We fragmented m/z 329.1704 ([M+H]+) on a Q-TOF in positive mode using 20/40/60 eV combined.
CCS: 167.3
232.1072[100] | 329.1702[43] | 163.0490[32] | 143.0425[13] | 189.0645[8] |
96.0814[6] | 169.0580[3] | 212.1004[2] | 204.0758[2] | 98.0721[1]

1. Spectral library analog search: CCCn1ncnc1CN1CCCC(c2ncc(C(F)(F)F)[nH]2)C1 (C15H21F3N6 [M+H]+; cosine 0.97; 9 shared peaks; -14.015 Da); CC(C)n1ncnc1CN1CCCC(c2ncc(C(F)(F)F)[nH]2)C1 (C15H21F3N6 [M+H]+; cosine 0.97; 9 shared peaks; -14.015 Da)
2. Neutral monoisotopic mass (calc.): 328.1623
3. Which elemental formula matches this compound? C14H19F3N6
4. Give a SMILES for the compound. CCn1ncnc1CN1CCCC(c2ncc(C(F)(F)F)[nH]2)C1
